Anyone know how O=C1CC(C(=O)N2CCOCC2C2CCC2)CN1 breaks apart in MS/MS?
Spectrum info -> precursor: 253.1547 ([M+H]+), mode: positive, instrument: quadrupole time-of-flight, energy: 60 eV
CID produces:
s (over 30%): 77.0390 79.0551 81.0706 84.0450 91.0553 98.0608 126.0552. m (5 to 30%): 82.0292 82.0666 85.0294 94.0283 94.0646 99.0445 111.0447 115.0558.
